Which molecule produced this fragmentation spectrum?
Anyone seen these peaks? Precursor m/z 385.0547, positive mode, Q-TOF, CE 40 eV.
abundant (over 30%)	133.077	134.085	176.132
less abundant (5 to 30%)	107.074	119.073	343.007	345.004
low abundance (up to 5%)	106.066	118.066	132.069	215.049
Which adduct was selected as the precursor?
[M+H]+
Annotate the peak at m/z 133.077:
C8H9N2+
Which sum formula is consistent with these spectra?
C17H18Cl2N2O2S
RDBE:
9
Structure, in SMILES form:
CC(C)N1Cc2cccc(NS(=O)(=O)c3ccc(Cl)cc3Cl)c2C1
